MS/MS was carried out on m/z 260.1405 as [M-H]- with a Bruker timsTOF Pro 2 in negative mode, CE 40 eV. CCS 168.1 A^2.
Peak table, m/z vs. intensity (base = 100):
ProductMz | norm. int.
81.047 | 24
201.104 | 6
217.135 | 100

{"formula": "C14H19N3O2", "rdbe": "7", "groups": "amide; pyrimidine", "name": "2-{bicyclo[2.2.1]heptan-2-yl}-N-(1-methyl-2-oxo-1,2-dihydropyrimidin-4-yl)acetamide", "smiles": "Cn1ccc(NC(=O)CC2CC3CCC2C3)nc1=O"}
